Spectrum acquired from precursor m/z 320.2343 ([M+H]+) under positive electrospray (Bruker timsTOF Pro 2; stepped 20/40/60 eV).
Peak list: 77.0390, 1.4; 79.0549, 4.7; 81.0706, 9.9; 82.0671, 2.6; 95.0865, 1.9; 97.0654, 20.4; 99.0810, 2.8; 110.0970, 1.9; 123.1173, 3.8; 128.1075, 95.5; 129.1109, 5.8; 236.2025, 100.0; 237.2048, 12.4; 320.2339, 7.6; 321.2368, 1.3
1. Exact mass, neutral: 319.2260
2. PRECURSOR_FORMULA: C18H30N3O2+
3. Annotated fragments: 236.2025 C15H26NO+; 128.1075 C7H14NO+; 97.0654 C6H9O+
4. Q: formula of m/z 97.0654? C6H9O+
5. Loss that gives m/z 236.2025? C3H4N2O
6. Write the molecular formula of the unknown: C18H29N3O2
7. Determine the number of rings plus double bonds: 6
8. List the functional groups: secondary amine
9. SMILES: CC1=CCCC(C)C1CNC(c1nc(C)no1)C1CCOCC1
10. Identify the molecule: [(2,6-dimethylcyclohex-2-en-1-yl)methyl][(3-methyl-1,2,4-oxadiazol-5-yl)(oxan-4-yl)methyl]amine
